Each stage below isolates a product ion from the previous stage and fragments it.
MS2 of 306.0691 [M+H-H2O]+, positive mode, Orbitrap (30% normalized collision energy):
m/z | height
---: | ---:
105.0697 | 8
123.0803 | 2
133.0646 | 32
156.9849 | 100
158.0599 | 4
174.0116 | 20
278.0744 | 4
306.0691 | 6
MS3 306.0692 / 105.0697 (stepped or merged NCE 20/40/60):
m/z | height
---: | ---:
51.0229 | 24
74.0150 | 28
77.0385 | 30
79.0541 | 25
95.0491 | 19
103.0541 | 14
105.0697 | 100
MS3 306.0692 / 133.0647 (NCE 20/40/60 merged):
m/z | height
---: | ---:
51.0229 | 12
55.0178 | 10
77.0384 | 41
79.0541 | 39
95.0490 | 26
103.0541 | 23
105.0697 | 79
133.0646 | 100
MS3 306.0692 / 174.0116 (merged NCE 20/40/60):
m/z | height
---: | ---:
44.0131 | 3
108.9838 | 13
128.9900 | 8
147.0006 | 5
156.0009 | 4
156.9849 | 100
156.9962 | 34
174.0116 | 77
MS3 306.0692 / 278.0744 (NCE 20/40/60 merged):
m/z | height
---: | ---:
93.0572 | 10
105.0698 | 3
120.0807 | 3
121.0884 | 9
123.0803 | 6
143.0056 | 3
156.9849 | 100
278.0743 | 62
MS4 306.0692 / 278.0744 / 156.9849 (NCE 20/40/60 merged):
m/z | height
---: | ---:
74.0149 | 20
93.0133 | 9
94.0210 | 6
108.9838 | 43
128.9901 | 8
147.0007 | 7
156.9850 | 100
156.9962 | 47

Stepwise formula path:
C16H14ClFNO2+, minus C8H5ClFNO2 gives C8H9+
C16H14ClFNO2+, minus C7H5ClFNO gives C9H9O+
C16H14ClFNO2+, minus C9H8O gives C7H6ClFNO+
C16H14ClFNO2+, minus CO gives C15H14ClFNO+, minus C8H11N gives C7H3ClFO+
What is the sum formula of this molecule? C16H15ClFNO3. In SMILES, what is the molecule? C(=O)(NCC1(O)CCCc2occc21)c1c(F)cccc1Cl.
